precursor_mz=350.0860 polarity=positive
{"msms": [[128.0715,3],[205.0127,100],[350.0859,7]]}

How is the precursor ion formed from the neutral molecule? [M+H]+. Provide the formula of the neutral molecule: C17H16FNO4S. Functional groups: carboxylic acid; amide; benzene ring; morpholine; thiophene; aryl fluoride. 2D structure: O=C(O)CC1CN(C(=O)c2ccc(-c3ccc(F)cc3)s2)CCO1. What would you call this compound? 2-{4-[5-(4-fluorophenyl)thiophene-2-carbonyl]morpholin-2-yl}acetic acid. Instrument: Bruker timsTOF Pro 2. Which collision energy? 20 eV. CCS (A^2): 179.4.
